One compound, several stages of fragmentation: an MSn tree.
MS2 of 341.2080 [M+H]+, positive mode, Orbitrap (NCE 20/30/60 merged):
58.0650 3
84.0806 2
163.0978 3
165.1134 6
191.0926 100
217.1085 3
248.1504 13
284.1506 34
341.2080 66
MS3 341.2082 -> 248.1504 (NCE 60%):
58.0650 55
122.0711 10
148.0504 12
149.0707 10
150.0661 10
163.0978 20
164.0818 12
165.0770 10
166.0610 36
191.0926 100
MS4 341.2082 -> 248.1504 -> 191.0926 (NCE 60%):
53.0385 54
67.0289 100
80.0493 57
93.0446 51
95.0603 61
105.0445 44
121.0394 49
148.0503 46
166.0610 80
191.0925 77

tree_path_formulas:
C18H25N6O+ -(C6H7N)-> C12H18N5O+ -(C3H7N)-> C9H11N4O+
1. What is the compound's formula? C18H24N6O
2. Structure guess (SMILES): Cc1nc(N2CCN(C)CC2)nc(C)c1NC(=O)Nc1ccccc1
